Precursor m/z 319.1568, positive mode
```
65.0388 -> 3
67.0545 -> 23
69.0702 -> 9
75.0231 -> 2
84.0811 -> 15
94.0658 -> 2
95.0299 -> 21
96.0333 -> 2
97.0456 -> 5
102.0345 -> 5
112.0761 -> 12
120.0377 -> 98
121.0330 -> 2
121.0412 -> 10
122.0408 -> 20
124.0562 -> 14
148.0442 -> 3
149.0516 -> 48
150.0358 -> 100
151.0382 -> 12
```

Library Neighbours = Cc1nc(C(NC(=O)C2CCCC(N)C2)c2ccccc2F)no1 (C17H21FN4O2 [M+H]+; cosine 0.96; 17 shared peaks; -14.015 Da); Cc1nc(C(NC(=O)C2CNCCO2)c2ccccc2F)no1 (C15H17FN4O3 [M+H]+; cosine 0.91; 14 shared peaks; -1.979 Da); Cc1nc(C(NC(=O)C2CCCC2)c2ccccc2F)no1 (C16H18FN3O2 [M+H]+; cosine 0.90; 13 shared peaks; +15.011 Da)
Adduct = [M+H]+
Candidate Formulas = C16H19FN4O2 (+1.0 ppm), C8H23FN6O4S (+3.1 ppm), C16H28ClO2P (-6.4 ppm); 38 CHNOPSFCl formulas within 10 ppm
Formula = C16H19FN4O2
Rdbe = 9
Groups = amide; primary amine; benzene ring; aryl fluoride
Smiles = Fc1ccccc1C(NC(=O)C1CCC(N)C1)c1noc(C)n1
Instrument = Bruker timsTOF Pro 2
Collision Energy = 60 eV
Ccs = 179.7
